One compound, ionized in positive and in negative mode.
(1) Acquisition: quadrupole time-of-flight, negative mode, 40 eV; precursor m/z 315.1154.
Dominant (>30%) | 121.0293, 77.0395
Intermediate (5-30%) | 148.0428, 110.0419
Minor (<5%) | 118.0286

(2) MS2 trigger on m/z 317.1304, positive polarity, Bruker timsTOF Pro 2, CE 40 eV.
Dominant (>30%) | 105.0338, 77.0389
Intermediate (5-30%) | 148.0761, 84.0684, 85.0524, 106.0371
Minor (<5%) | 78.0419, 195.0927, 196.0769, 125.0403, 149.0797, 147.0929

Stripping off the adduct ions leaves 316.1227 from 315.1154 as [M-H]-, 316.1231 from 317.1304 as [M+H]+.
Question: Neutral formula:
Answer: C17H17FN2O3
Question: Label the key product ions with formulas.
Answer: from the [M+H]+ precursor, 148.0761 C9H10NO+, 105.0338 C7H5O+, 85.0524 C4H7NO+, 84.0684 C4H8N2+, 77.0389 C6H5+
Question: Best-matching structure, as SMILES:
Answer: O=C(COc1ccccc1F)NCCNC(=O)c1ccccc1
Question: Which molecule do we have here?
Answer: 2-(2-fluorophenoxy)-N-[2-(phenylformamido)ethyl]acetamide
